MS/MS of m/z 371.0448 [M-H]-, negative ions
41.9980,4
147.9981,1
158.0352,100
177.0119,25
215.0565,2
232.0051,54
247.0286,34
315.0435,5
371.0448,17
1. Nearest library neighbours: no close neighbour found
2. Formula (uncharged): C16H12N4O5S
3. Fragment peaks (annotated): 247.0286 C10H7N4O2S-; 41.9980 CNO-
4. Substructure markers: 41.9980 = cyanate
5. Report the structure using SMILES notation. COC(=O)c1ccc(CSc2n[nH]c(=O)c3cc(-c4ccco4)nn23)o1
6. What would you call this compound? METHYL 5-({[2-(FURAN-2-YL)-4-OXO-4H,5H-PYRAZOLO[1,5-D][1,2,4]TRIAZIN-7-YL]SULFANYL}METHYL)FURAN-2-CARBOXYLATE
7. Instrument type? Orbitrap ID-X
8. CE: NCE 15
